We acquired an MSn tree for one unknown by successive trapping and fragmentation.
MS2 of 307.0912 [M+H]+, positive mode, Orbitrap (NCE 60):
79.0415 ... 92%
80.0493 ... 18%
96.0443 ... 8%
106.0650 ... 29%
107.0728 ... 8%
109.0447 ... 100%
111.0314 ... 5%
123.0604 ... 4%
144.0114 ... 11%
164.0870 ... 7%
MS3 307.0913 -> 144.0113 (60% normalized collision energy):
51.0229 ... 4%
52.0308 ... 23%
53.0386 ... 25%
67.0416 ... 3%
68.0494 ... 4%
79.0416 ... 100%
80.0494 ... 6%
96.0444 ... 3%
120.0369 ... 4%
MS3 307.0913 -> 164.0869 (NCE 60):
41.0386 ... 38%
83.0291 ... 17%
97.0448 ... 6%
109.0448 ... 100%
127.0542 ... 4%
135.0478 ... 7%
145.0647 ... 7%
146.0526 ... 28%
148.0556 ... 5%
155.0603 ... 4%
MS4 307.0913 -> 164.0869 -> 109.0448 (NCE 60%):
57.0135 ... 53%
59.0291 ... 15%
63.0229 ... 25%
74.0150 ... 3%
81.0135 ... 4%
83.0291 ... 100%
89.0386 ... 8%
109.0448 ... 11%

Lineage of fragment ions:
C15H16FN2O2S+ -(C10H10FN)-> C5H6NO2S+
C15H16FN2O2S+ -(C5H5NO2S)-> C10H11FN+ -(C3H5N)-> C7H6F+
Molecular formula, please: C15H15FN2O2S. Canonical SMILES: c1ccncc1S(=O)(=O)N(Cc1ccc(F)cc1)C1CC1.
